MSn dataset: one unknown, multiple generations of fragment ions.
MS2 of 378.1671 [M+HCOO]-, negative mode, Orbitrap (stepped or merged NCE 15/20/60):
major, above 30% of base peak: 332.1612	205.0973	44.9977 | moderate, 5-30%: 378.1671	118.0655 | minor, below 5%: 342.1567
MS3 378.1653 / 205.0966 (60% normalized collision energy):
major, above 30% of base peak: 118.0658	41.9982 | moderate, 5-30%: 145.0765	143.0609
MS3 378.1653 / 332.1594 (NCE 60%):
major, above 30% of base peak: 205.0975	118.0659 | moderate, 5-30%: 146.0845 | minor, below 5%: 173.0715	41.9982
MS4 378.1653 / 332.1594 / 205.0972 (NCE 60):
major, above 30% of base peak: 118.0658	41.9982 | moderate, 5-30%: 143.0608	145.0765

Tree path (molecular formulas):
C18H24N3O6-, minus CH2O2 gives C17H22N3O4-, minus C6H9NO2 gives C11H13N2O2-
1. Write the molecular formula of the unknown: C17H23N3O4
2. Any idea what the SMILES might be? COC(=O)N1CCc2ccc(NC(=O)NC3CCOCC3)cc2C1
